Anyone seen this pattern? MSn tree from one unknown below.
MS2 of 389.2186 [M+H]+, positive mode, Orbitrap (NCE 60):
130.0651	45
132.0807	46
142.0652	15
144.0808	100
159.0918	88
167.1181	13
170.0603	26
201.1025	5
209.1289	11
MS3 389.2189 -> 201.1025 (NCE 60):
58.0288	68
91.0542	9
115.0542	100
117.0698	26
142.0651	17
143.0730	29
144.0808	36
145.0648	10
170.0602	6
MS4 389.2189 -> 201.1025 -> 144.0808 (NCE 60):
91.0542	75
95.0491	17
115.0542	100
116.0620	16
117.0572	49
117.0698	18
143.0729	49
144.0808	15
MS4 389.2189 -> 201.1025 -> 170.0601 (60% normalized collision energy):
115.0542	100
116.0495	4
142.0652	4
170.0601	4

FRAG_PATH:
C20H29N4O4+ -(C8H16N2O3)-> C12H13N2O+ -(C2H3NO)-> C10H10N+
C20H29N4O4+ -(C8H16N2O3)-> C12H13N2O+ -(CH5N)-> C11H8NO+
1. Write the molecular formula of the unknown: C20H28N4O4
2. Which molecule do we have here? Ilomastat
3. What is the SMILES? CNC(=O)C(Cc1c[nH]c2ccccc12)NC(=O)C(CC(=O)NO)CC(C)C
